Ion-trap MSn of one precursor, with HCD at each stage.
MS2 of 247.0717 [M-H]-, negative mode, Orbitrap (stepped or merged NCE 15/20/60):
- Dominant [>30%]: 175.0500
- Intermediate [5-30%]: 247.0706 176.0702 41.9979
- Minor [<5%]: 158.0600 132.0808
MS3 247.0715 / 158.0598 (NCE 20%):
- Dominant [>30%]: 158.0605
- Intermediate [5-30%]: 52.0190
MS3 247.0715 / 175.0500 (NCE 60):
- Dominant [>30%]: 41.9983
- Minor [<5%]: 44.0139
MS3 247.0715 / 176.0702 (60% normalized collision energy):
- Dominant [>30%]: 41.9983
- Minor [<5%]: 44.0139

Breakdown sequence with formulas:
C12H11N2O4-, minus C3H4O2 gives C9H7N2O2-
formula: C12H12N2O4
name: 3-(2,5-dioxo-4-phenylimidazolidin-4-yl)propanoic acid
smiles: O=C(O)CCC1(c2ccccc2)NC(=O)NC1=O
